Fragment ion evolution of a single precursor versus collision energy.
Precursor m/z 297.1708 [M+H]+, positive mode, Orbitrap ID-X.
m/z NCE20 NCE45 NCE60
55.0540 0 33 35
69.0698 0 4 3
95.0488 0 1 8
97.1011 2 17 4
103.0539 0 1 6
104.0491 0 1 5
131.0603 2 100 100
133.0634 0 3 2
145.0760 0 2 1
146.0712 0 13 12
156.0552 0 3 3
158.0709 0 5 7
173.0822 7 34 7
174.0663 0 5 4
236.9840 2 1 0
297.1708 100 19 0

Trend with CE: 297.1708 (C17H21N4O+) dominant early, 131.0603 (C8H7N2+) dominant late.
Formula: C17H20N4O
Smiles: C(c1ccc2cn[nH]c2c1)c1noc(C2CCCC2(C)C)n1
